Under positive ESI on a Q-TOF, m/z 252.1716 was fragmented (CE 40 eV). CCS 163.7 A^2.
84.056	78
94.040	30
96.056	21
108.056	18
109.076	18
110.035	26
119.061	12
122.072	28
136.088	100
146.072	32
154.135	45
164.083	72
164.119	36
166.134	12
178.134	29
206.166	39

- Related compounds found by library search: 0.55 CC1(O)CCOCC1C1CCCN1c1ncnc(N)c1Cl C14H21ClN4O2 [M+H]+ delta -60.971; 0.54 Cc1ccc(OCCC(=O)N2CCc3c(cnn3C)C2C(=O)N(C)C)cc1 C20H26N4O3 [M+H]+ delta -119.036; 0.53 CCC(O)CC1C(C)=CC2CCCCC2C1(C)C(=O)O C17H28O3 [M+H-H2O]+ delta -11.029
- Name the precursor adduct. [M+H]+
- Formulas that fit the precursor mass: C11H26NO3P (-2.8 ppm), C12H26ClNO2 (-3.5 ppm), C13H21N3O2 (+3.8 ppm), C8H22ClN7 (+7.2 ppm), C10H25N3O2S (-9.7 ppm); 6 CHNOPSFCl formulas within 10 ppm
- Formula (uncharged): C13H21N3O2
- Deduced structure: CC(C)CCn1ccc(NC(=O)C2(O)CCC2)n1
